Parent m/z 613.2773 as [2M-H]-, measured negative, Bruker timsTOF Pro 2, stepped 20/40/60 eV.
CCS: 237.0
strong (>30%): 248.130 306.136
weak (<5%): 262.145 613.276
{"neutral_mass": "307.1420", "formula": "C16H21NO5", "fragments": "306.136 C16H20NO5-, 262.145 C15H20NO3-, 248.130 C14H18NO3-", "groups": "carboxylic acid; amide; benzene ring", "smiles": "CC1(C)OCCC1CNC(=O)c1cccc(OCC(=O)O)c1"}
